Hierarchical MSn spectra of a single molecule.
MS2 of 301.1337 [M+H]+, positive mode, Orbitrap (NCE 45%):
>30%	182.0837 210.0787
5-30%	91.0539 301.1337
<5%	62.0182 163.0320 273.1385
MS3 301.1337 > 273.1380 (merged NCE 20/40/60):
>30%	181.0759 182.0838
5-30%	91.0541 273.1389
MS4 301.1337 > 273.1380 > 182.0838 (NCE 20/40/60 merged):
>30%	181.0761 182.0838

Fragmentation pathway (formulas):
C20H17N2O+ -(CO)-> C19H17N2+ -(C7H7)-> C12H10N2+
Question: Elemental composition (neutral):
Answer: C20H16N2O
Question: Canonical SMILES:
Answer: c1ccc(COc2ccc(-c3nc4ccccc4[nH]3)cc2)cc1
